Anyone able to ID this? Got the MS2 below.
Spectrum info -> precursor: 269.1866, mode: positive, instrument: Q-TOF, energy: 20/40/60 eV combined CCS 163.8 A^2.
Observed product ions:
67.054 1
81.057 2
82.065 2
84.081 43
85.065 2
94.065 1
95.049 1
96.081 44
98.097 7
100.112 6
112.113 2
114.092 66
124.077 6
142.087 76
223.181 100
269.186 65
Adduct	[M+H]+
Formula	C14H24N2O3
Smiles	CC1(C(=O)O)CCCN1CC(=O)N1CCCCCC1
